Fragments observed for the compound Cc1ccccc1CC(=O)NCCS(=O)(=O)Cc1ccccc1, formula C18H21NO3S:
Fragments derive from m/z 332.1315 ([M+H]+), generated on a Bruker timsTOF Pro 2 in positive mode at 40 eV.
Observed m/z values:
strong (>30%): 91.0546 [C7H7+] 105.0703 [C8H9+]
medium (5-30%): 200.0745 [C9H14NO2S+]
weak (<5%): 77.0390 [C6H5+] 79.0545 [C6H7+] 103.0546 [C8H7+] 126.0376 195.1174
